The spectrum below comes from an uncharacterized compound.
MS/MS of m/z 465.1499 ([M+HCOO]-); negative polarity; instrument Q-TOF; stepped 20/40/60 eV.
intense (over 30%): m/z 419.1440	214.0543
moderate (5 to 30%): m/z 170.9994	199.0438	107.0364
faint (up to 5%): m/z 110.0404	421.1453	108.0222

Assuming [M+HCOO]-, what neutral mass results? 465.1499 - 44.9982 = 420.1517 Da.
Mass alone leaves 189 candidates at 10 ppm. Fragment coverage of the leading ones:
C24H22ClFN4 0.0 ppm, 100%
C13H21FN8O7 -0.1 ppm, 100%
C21H25FN2O4S -0.5 ppm, 100%
C21H25FN2O4S and C24H22ClFN4 tie on the fragments. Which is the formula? C21H25FN2O4S (-0.5 ppm, RDBE 10).
Sub-formulas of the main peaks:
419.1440 C21H24FN2O4S-, loss of formic acid from the adduct (CH2O2)
214.0543 C9H12NO3S-, loss of C13H14FNO3
199.0438 C9H11O3S-, loss of C13H15FN2O3
170.9994 C6H5NO3S-, loss of C16H21FNO3
Fragmentation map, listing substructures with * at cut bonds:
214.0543 *N(*)S(=O)(=O)c1ccc(OCCC)cc1
199.0438 *S(=O)(=O)c1ccc(OCCC)cc1
Best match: CCCOc1ccc(S(=O)(=O)N2CCC(C(=O)Nc3ccc(F)cc3)CC2)cc1 [C21H25FN2O4S]
